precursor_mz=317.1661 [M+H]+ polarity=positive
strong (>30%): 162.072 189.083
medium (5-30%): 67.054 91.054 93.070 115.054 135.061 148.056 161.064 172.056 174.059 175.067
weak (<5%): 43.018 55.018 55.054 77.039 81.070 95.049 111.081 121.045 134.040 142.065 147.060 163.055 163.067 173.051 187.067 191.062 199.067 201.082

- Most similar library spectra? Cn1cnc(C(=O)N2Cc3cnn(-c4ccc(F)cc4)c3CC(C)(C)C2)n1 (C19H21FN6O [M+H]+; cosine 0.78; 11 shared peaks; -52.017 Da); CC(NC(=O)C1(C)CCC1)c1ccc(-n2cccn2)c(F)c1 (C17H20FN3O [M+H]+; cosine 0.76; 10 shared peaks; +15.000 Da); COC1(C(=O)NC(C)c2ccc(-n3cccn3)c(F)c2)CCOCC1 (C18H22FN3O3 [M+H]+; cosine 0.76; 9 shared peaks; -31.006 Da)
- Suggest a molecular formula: C18H21FN2O2
- Formula, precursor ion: C18H22FN2O2+
- Label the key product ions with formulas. 189.083 C11H10FN2+, 175.067 C10H8FN2+, 174.059 C10H7FN2+, 172.056 C11H7FN+, 135.061 C9H8F+, 93.070 C7H9+, 91.054 C7H7+, 67.054 C5H7+
- Neutral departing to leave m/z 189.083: C7H12O2
- Please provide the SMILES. OC1CCC(C(O)CC2c3c(F)cccc3-c3cncn32)CC1
- Instrument: Orbitrap ID-X
- Collision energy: NCE 60
